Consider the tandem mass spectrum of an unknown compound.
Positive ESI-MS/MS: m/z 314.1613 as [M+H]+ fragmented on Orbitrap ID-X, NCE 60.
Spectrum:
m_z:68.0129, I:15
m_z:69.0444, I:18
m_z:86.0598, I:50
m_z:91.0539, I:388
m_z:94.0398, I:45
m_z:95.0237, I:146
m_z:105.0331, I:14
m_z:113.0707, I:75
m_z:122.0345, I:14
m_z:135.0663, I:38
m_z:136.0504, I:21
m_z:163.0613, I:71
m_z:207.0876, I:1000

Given [M+H]+, one obtains M = 314.1613 - 1.0073 = 313.1540 Da.
13 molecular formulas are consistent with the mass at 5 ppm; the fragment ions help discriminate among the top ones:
C8H21ClFN9O -0.4 ppm, 60%
C16H19N5O2 +0.5 ppm, 100%
C16H27NOS2 +2.0 ppm, 81%
C13H20FN5O3 -3.2 ppm, 100%
C11H20ClN9 +3.2 ppm, 83%
Rather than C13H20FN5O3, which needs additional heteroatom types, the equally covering C16H19N5O2 is selected (+0.5 ppm, RDBE 10).
Proposed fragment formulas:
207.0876 C9H11N4O2+, loss of C7H9N
163.0613 C7H7N4O+, loss of C9H13NO
94.0398 C4H4N3+, loss of C12H16N2O2
91.0539 C7H7+, loss of C9H13N5O2; benzyl/tropylium
86.0598 C4H8NO+, loss of C12H12N4O
Possible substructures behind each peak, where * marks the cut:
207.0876 *C(=O)c1cnc(N2CCOCC2)nc1N
94.0398 *c1ncc(*)c(N)n1
91.0539 *Cc1ccccc1
86.0598 *N1CCOCC1
The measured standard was 4-AMINO-N-BENZYL-2-(MORPHOLIN-4-YL)PYRIMIDINE-5-CARBOXAMIDE (C16H19N5O2), SMILES Nc1nc(N2CCOCC2)ncc1C(=O)NCc1ccccc1.
